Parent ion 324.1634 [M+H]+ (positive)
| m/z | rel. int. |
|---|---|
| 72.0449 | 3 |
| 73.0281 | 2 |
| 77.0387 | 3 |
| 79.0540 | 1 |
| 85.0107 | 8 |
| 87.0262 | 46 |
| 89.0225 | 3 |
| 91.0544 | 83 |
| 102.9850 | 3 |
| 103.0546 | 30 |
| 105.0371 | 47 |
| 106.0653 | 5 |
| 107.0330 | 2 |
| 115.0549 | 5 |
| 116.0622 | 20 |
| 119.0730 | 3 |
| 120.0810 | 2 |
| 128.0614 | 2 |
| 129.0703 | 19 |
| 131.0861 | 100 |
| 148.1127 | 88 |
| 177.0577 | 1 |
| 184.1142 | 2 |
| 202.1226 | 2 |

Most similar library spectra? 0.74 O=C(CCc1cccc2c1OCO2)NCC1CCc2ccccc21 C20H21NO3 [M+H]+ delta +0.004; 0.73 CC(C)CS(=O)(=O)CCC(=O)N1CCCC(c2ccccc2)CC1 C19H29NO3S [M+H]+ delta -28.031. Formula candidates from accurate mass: C17H25NO3S (+1.9 ppm), C13H24F2N3O2P (-4.0 ppm), C12H23F2N5OS (-9.3 ppm); 28 CHNOPSFCl formulas within 10 ppm. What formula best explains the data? C17H25NO3S. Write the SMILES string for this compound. c1ccc(C2(CNC(=O)CCS(=O)(=O)CC(C)C)CC2)cc1. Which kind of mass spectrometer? Bruker timsTOF Pro 2. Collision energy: 40 eV. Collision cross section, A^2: 179.4.
